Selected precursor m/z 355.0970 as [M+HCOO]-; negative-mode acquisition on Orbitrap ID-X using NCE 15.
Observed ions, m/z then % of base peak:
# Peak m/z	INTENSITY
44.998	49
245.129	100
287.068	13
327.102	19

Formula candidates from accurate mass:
C14H18N2O4S (+0.2 ppm), C14H16ClFN4O (-2.8 ppm), C15H14N6S (-4.1 ppm); 27 CHNOPSFCl formulas within 5 ppm
Provide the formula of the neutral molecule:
C14H18N2O4S
Top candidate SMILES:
CC(C)CNC(=O)c1cccc(N2C(=O)CCS2(=O)=O)c1
Record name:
3-(1,1-dioxido-3-oxo-2-isothiazolidinyl)-N-isobutylbenzamide
